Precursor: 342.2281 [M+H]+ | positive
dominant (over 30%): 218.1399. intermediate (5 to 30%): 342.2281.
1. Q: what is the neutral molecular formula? C19H27N5O
2. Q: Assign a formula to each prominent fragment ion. 218.1399 C11H16N5+
3. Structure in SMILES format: O=C(CCC1CCCC1)N1CCCN(c2nnc3ccccn23)CC1
4. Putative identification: 3-CYCLOPENTYL-1-(4-{[1,2,4]TRIAZOLO[4,3-A]PYRIDIN-3-YL}-1,4-DIAZEPAN-1-YL)PROPAN-1-ONE
5. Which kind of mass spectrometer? Orbitrap ID-X
6. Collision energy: NCE 30
